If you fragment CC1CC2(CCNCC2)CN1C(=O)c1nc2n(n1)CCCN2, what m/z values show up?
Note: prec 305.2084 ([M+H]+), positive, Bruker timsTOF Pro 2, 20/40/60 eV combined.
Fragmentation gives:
96.081,3 C6H10N+
123.030,9 C4H3N4O+
125.082,2 C5H9N4+
138.128,12 C9H16N+
151.062,65 C6H7N4O+
168.089,8 C6H10N5O+
180.089,3 C7H10N5O+
181.134,3 C10H17N2O+
305.209,100 C15H25N6O+
